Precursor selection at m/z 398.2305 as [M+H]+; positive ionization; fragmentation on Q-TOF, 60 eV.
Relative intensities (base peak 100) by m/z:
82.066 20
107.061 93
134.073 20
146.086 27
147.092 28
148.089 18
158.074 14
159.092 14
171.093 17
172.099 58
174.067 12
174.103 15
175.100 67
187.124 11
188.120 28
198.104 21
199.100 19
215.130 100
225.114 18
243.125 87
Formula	C20H27N7O2
Smiles	Cc1cc(C)nc(-n2cc(C(=O)N3CCC4C(C3)NC(=O)N4C)c(C(C)C)n2)n1
